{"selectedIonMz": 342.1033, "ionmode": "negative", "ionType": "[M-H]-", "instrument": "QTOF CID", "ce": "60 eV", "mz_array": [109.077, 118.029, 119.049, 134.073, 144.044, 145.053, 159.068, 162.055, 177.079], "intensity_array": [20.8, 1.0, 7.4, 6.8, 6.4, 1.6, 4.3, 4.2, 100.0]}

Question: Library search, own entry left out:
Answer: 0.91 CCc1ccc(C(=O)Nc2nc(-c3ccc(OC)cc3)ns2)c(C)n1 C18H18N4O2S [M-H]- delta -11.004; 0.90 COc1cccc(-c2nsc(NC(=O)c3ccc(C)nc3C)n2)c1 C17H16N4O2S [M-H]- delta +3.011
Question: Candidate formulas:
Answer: C16H17N5O2S (+0.8 ppm), C12H22FNO7S (+1.4 ppm), C9H20ClFN7O2P (+5.0 ppm), C13H16ClF2N7 (-5.2 ppm); 70 CHNOPSFCl formulas within 10 ppm
Question: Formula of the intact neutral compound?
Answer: C16H17N5O2S
Question: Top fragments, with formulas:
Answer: 134.073 C7H8N3-; 109.077 C6H9N2-
Question: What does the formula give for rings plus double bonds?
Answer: 11
Question: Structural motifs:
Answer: amide; methoxy; benzene ring; pyrazole
Question: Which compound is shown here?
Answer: N-[3-(4-methoxyphenyl)-1,2,4-thiadiazol-5-yl]-1,3,5-trimethyl-1H-pyrazole-4-carboxamide
Question: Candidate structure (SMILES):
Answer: COc1ccc(-c2nsc(NC(=O)c3c(C)nn(C)c3C)n2)cc1
